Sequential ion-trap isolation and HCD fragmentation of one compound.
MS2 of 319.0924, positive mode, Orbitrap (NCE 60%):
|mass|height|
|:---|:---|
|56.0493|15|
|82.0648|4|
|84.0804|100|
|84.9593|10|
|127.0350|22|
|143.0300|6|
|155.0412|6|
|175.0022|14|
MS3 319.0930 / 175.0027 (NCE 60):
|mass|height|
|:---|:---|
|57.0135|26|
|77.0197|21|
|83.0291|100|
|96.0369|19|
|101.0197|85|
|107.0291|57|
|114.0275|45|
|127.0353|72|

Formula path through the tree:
C13H17F2N2O3S+, minus C6H12N2O2 gives C7H5F2OS+
- State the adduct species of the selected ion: [M+H]+
- Elemental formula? C13H16F2N2O3S
- What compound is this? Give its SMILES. Cc1cc(F)c(S(=O)(=O)NC2CCCCNC2=O)cc1F
